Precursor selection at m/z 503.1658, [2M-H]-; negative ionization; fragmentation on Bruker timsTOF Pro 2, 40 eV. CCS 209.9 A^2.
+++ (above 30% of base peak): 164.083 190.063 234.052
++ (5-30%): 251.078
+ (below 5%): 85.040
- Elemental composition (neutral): C10H12N4O4
- PRECURSOR_FORMULA: C20H23N8O8-
- Inferred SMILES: NC(=O)NCCNC(=O)c1cccc(C(=O)O)n1
